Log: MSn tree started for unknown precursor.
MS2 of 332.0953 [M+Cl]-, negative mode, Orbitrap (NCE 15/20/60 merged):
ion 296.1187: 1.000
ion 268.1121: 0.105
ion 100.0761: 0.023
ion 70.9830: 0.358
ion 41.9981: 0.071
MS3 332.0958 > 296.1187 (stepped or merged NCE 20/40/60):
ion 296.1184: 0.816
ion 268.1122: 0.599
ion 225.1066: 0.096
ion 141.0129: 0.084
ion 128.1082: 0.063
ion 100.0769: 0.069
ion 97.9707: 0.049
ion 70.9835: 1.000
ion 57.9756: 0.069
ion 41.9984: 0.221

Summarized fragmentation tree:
C12H19ClN5O2S- -(ClH)-> C12H18N5O2S-
FORMULA	C12H19N5O2S
SMILES	C1CN(C(=O)Nc2cnns2)CCN1C(=O)C(C)(C)C
